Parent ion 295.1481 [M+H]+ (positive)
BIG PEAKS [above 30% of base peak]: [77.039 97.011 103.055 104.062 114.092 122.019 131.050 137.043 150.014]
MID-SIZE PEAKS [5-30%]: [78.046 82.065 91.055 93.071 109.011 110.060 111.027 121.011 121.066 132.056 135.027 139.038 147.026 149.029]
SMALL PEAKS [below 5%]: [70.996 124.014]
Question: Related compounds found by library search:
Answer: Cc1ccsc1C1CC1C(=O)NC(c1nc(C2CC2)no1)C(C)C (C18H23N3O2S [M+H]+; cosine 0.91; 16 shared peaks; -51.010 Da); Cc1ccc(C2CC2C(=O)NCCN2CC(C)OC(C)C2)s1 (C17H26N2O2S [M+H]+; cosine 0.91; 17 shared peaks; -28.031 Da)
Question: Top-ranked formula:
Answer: C15H22N2O2S
Question: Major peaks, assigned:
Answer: 150.014 C8H6OS+; 137.043 C8H9S+; 122.019 C7H6S+; 114.092 C6H12NO+; 97.011 C5H5S+
Question: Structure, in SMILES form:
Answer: Cc1ccc(C2CC2C(=O)NCCNC(=O)C(C)C)s1
Question: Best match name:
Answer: 2-methyl-N-(2-{[2-(5-methylthiophen-2-yl)cyclopropyl]formamido}ethyl)propanamide
Question: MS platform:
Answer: Bruker timsTOF Pro 2
Question: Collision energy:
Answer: 60 eV
Question: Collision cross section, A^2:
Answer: 169.3
